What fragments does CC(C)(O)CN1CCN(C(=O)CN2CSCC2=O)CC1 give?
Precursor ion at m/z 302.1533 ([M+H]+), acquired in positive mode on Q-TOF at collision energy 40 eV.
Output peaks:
+++, over 30% at m/z 88.0217	116.0172	141.1395.
++, 5 to 30% at m/z 85.0760	98.0967	137.1080	139.0874	139.1236	144.0119	159.1495	171.0594	210.1607	213.0696	241.0995	284.1421.
+, up to 5% at m/z 112.1123.
Ion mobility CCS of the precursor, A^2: 165.3
